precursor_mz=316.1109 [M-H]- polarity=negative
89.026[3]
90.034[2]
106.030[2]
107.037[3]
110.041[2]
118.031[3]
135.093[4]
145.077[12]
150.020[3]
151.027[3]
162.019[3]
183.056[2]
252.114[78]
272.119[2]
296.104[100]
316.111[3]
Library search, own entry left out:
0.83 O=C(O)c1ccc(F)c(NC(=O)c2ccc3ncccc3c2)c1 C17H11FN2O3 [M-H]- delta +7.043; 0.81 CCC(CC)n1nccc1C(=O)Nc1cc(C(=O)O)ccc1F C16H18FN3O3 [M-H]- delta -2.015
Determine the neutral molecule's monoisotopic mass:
317.1176
Which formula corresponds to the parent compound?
C16H16FN3O3
Major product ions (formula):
296.104 C16H14N3O3-; 252.114 C15H14N3O-; 145.077 C9H9N2-; 135.093 C8H11N2-
Neutral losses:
FH (hydrogen fluoride) to 296.104
Ring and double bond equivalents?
10
Detected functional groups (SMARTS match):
carboxylic acid; amide; benzene ring; pyrimidine; aryl fluoride
Structure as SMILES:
O=C(O)c1ccc(F)c(NC(=O)c2cnc(C)nc2C(C)C)c1
MS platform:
Bruker timsTOF Pro 2
CE:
stepped 20/40/60 eV
Collision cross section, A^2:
253.5
